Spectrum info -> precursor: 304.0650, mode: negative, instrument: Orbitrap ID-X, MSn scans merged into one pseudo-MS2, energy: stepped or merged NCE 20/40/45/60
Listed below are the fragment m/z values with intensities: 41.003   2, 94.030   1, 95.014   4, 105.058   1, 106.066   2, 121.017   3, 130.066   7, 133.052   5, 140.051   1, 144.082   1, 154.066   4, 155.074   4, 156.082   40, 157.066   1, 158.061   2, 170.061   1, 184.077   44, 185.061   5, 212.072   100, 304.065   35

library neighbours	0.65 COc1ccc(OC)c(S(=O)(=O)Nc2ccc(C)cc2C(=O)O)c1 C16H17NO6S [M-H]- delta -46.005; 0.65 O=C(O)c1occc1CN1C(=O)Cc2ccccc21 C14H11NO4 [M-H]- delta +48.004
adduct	[M-H]-
neutral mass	305.0722
candidate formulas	C15H15NO4S (+0.3 ppm), C13H9F2N5O2 (-0.5 ppm), C7H17ClFN5O3S (-0.6 ppm), C10H22Cl2NO3P (+2.8 ppm); 27 CHNOPSFCl formulas within 5 ppm
formula	C15H15NO4S
precursor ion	C15H14NO4S-
rdbe	9
smiles	Cc1cccc(NS(=O)(=O)c2ccc3c(c2)OCCO3)c1
